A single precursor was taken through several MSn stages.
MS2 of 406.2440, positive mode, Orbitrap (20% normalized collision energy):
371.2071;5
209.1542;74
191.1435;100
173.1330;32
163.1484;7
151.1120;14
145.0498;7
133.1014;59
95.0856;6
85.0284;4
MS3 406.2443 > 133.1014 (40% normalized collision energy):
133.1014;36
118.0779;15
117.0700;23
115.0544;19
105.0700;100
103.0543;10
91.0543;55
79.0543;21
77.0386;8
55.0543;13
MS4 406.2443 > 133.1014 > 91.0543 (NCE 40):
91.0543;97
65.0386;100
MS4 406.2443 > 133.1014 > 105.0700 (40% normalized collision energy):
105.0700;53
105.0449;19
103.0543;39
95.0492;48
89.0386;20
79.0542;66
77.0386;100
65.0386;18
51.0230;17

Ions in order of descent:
C19H36NO8+ -(C9H23NO8)-> C10H13+ -(C3H6)-> C7H7+
C19H36NO8+ -(C9H23NO8)-> C10H13+ -(C2H4)-> C8H9+
By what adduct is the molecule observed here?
[M+NH4]+
Formula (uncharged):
C19H32O8
Compound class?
Lipids and lipid-like molecules > Prenol lipids > Terpene glycosides
Molecular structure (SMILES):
CC(=O)CCC1=C(C)C(OC2OC(CO)C(O)C(O)C2O)C(O)CC1(C)C
